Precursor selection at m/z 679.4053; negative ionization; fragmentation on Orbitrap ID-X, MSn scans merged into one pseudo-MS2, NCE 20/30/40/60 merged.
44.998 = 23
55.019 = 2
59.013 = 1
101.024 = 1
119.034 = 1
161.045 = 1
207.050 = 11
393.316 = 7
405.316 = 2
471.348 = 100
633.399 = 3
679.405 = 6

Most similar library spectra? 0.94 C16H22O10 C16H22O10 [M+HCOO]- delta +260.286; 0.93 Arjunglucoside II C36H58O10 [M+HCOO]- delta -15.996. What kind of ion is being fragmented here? [M+HCOO]-. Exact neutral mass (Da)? 634.4081. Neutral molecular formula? C36H58O9. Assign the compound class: Prenol lipids. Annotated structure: CC1(C)CCC2(C(=O)OC3OC(CO)C(O)C(O)C3O)CCC3(C)C(=CCC4C5(C)CCC(O)C(C)(CO)C5CCC43C)C2C1.
